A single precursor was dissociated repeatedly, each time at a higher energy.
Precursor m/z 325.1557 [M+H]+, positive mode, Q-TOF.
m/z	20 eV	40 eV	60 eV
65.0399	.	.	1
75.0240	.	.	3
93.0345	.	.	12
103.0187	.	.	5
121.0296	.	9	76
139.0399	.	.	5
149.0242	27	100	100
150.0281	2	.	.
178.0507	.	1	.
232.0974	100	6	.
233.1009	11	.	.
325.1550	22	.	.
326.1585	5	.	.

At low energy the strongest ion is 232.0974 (C13H14NO3+), but at high energy 149.0242 (C8H5O3+) outgrows it.
FRAGMENTS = 232.0974 C13H14NO3+; 149.0242 C8H5O3+; 121.0296 C7H5O2+; 93.0345 C6H5O+
FORMULA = C19H20N2O3
SMILES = O=C(O)c1ccc(C(=O)N2CCCC(Nc3ccccc3)C2)cc1
